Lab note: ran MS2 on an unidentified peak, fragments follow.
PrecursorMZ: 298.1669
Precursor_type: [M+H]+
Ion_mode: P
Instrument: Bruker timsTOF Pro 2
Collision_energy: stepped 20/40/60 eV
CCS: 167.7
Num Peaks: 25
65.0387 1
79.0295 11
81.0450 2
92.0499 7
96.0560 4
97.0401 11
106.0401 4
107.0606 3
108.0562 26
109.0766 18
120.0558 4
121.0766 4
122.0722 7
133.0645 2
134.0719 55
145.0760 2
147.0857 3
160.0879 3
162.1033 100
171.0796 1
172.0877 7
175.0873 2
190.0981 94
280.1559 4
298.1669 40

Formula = C16H19N5O
Smiles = Cc1ccc(NC(=O)C2CCCN(c3ncccn3)C2)nc1
